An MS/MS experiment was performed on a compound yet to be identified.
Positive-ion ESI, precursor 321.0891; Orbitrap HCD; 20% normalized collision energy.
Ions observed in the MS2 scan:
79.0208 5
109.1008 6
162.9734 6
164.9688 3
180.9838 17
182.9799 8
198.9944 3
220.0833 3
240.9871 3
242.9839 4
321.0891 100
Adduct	[M+Na]+
Neutral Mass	298.1001
Precursor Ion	C14H14N6NaS+
Formula	C14H14N6S
Rdbe	11
Groups	thioether, pyridine, pyrimidine
Smiles	Cc1cc(SCc2cnn(C)n2)nc(-c2ccccn2)n1
